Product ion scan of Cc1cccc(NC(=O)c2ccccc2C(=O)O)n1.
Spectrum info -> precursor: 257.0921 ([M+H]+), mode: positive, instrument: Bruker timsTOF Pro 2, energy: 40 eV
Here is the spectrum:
149.024 / 100.0 C8H5O3+ | 92.050 / 56.3 C6H6N+ | 121.030 / 39.1 C7H5O2+ | 130.030 / 32.1 C8H4NO+ | 109.077 / 26.3 C6H9N2+ | 93.034 / 19.4 C6H5O+ | 239.082 / 12.4 C14H11N2O2+ | 102.034 / 6.7 C7H4N+ | 65.039 / 6.2
CCS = 153.1
